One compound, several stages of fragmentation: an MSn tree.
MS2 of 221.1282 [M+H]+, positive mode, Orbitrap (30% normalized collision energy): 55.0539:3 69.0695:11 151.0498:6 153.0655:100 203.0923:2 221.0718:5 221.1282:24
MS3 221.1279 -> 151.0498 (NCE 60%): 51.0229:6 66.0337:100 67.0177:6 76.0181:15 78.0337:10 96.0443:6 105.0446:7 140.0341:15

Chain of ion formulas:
C12H17N2O2+ -(C5H10)-> C7H7N2O2+
1. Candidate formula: C12H16N2O2
2. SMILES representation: CCC1CCCN1c1cc(C(=O)O)ccn1
